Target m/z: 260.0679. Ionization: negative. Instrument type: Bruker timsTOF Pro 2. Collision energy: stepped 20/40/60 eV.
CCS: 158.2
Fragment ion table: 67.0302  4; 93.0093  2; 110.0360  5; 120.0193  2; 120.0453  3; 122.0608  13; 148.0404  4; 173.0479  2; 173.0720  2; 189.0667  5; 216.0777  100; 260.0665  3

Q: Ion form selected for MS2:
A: [M-H]-
Q: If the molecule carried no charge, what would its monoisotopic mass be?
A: 261.0750
Q: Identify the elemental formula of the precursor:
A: C12H10N3O4-
Q: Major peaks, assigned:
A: 216.0777 C11H10N3O2-, 122.0608 C7H8NO-, 110.0360 C4H4N3O-
Q: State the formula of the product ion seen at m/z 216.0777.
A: C11H10N3O2-
Q: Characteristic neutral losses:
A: CO2 (carbon dioxide) to 216.0777
Q: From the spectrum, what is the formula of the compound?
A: C12H11N3O4
Q: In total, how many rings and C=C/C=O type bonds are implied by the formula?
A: 9
Q: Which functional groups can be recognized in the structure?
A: carboxylic acid; amide; furan; pyrazole
Q: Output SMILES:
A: O=C(O)C1c2ccoc2CCN1C(=O)c1cn[nH]c1
